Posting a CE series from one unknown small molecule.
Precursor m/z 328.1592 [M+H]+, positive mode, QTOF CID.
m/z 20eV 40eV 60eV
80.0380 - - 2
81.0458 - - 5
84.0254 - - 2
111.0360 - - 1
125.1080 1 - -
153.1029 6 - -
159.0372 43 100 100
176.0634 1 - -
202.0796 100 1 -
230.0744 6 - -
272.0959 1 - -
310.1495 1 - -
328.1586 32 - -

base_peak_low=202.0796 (C8H10F2N3O+); base_peak_high=159.0372 (C6H5F2N2O+)
1. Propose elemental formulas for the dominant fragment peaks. 202.0796 C8H10F2N3O+, 159.0372 C6H5F2N2O+
2. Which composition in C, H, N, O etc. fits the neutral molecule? C14H19F2N5O2
3. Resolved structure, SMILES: CC(NC(=O)c1cc(C(F)F)n(C)n1)c1nc(C(C)(C)C)no1
